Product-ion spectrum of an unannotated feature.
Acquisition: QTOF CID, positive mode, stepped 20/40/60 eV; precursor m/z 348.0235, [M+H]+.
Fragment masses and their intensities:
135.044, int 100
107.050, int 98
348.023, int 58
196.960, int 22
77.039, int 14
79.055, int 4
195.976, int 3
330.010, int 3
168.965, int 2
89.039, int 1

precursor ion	C16H15BrNO3+
diagnostic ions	77.039 = phenyl
formula	C16H14BrNO3
name	4-{[(2-bromo-4-methylphenyl)formamido]methyl}benzoic acid
smiles	Cc1ccc(C(=O)NCc2ccc(C(=O)O)cc2)c(Br)c1
